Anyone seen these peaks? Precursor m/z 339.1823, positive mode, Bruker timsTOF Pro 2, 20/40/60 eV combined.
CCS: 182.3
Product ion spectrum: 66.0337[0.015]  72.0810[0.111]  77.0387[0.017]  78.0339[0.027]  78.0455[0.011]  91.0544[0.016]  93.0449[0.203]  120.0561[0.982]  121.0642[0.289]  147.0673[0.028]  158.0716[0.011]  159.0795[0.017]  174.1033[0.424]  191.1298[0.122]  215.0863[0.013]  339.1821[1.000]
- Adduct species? [M+H]+
- Which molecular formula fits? C19H22N4O2
- What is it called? 2-(4-methoxyphenyl)-N-(2-methyl-1-{[1,2,4]triazolo[4,3-a]pyridin-3-yl}propyl)acetamide
- Candidate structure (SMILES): O(C)c1ccc(CC(=O)NC(c2nnc3ccccn23)C(C)C)cc1
